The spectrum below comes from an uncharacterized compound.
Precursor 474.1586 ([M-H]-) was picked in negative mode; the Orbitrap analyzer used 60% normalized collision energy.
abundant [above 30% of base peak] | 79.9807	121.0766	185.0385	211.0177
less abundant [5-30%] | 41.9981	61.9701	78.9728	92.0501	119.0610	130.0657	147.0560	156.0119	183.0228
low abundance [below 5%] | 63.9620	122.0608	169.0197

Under [M-H]-, neutral M equals 474.1586 + 1.0073 = 475.1659 Da.
Of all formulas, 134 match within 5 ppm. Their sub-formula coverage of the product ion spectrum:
C19H30ClN5O5S +0.5 ppm, 100%
C18H30N5O6PS +0.9 ppm, 100%
C25H25N5O3S -4.1 ppm, 100%
Rather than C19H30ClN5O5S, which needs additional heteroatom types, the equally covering C25H25N5O3S is selected (-4.1 ppm, RDBE 16).
What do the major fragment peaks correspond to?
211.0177 C8H7N2O3S-, loss of C17H17N3
185.0385 C7H9N2O2S-, loss of C18H15N3O
183.0228 C7H7N2O2S-, loss of C18H17N3O
121.0766 C7H9N2-, loss of C18H15N3O3S
79.9807 H2NO2S-, loss of C25H22N4O
Possible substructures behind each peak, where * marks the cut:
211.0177 *C(=O)NCc1cccc(S(N)(=O)=O)c1
185.0385 *NCc1cccc(S(N)(=O)=O)c1
183.0228 *NCc1cccc(S(N)(=O)=O)c1
79.9807 *S(N)(=O)=O
Solution: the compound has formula C25H25N5O3S and SMILES c1ccc(Cn2cc(CNC(=O)NCc3cccc(S(N)(=O)=O)c3)c(-c3ccccc3)n2)cc1.
